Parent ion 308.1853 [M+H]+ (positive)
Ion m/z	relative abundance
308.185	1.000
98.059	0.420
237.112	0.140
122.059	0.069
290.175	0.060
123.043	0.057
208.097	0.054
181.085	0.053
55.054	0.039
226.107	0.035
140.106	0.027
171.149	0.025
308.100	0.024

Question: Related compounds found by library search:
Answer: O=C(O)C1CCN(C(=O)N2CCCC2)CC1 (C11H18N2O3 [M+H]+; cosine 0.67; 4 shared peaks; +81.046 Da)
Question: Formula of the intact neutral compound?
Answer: C17H25NO4
Question: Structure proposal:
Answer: CCOc1cc(C(=O)N2CCCC2)cc(OCC)c1OCC
Question: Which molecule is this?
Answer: 1-(3,4,5-triethoxybenzoyl)pyrrolidine
Question: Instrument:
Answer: Orbitrap ID-X
Question: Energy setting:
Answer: NCE 20%
